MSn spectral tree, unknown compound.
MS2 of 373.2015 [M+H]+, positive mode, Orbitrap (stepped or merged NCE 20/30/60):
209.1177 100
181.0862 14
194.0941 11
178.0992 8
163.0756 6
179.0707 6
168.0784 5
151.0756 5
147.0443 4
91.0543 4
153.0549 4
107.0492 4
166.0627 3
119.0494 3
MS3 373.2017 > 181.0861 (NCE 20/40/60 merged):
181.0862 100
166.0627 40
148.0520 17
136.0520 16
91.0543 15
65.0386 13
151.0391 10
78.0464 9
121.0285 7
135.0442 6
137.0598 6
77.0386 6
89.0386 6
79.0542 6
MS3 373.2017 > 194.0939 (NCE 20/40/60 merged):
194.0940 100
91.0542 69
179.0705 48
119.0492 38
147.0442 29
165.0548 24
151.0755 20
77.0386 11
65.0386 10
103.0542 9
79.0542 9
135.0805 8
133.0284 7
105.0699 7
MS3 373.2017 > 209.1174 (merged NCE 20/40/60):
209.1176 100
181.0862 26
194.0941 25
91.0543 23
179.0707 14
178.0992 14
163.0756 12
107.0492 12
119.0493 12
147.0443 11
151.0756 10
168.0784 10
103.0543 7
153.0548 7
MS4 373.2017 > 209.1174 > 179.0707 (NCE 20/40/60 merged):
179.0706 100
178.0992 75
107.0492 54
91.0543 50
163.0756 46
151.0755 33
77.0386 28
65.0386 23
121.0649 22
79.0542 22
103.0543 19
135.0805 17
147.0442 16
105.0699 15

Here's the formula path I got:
C22H29O5+ -(C12H16O2)-> C10H13O3+
C22H29O5+ -(C11H15O2)-> C11H14O3+
C22H29O5+ -(C10H12O2)-> C12H17O3+ -(C2H6)-> C10H11O3+
Elemental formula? C22H28O5
Chemical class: Benzene and substituted derivatives / Phenylpropanes
Propose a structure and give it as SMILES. C=CCc1ccc(OC(C)Cc2cc(OC)c(OC)c(OC)c2)c(OC)c1
